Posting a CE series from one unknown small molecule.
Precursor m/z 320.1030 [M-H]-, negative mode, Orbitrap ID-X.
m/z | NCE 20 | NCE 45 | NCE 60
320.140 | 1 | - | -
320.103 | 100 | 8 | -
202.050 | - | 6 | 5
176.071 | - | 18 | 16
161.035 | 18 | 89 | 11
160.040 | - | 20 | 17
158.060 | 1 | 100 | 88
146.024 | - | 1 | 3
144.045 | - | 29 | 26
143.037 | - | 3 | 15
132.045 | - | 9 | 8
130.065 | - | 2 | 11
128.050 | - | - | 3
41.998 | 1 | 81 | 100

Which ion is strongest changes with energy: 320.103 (C18H14N3O3-) at the low end, 41.998 (CNO-) at the high end.
Formula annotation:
C18H15N3O3
Deduced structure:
Cn1c(=O)cc(C(=O)Nc2ccc(C(N)=O)cc2)c2ccccc21
